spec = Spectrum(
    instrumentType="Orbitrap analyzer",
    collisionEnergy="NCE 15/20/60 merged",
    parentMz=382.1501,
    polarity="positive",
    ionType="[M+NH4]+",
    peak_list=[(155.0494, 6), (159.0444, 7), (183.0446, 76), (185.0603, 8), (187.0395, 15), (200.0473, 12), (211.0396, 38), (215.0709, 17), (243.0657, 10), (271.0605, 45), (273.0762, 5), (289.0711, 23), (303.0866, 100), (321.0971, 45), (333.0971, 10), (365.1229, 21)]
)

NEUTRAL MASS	364.1158
FORMULA	C18H20O8
PRECURSOR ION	C18H24NO8+
FRAGMENTS	321.0971 C16H17O7+, 303.0866 C16H15O6+, 271.0605 C15H11O5+, 211.0396 C13H7O3+, 183.0446 C12H7O2+
SMILES	c1cc(O)c2c(c1)C(O)(C(=O)OC)C1(CC(CC(=O)OC)OC1C)C2=O
